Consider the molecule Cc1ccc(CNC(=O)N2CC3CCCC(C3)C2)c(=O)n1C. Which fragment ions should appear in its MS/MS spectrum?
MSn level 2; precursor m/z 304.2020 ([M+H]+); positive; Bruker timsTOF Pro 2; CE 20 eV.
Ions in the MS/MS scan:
strong (>30%): 126.129 [C8H16N+] 136.076 [C8H10NO+] 179.082 [C9H11N2O2+] 304.202 [C17H26N3O2+]
medium (5-30%): 169.135 [C9H17N2O+]
weak (<5%): 124.077 [C7H10NO+]
